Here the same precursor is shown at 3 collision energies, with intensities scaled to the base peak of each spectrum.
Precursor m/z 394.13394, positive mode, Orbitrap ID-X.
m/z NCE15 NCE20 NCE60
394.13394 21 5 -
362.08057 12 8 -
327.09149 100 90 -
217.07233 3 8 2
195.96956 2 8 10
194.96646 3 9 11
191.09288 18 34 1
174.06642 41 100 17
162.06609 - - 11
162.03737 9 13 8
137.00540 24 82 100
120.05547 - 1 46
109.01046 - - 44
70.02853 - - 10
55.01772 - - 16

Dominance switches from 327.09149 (C16H15N4O2S+) to 137.00540 (C7H5OS+) across the collision energy range.
ADDUCT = [M+H]+
FRAGMENTS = 327.09149 C16H15N4O2S+; 191.09288 C9H11N4O+; 174.06642 C9H8N3O+; 162.06609 C8H8N3O+; 162.03737 C9H8NS+; 137.00540 C7H5OS+; 120.05547 C6H6N3+; 109.01046 C6H5S+
FORMULA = C20H19N5O2S
SMILES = O=C(CC(c1ccsc1)n1cccc1)NCCc1nc(-c2ccccn2)no1
